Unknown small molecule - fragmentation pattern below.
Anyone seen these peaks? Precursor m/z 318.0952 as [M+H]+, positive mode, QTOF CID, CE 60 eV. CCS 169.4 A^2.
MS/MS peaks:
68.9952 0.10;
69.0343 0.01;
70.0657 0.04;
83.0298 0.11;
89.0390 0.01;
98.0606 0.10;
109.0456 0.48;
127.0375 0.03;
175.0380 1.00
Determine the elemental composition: C14H14F3NO4. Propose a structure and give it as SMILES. O=C(O)C1CCN(C(=O)Cc2ccc(OC(F)(F)F)cc2)C1.
